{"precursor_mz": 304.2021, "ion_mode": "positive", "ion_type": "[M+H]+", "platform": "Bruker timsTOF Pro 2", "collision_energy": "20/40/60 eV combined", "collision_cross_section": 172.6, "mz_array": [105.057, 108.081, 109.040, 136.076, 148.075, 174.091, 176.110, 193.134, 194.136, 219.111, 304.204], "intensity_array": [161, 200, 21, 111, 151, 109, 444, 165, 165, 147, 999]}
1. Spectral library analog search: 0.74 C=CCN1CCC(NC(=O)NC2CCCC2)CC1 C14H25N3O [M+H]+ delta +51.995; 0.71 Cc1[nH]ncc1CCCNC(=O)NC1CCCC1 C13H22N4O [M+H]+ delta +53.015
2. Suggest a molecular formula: C17H25N3O2
3. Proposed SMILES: COc1ccccc1N1CCC(NC(=O)C2CCCC2N)C1
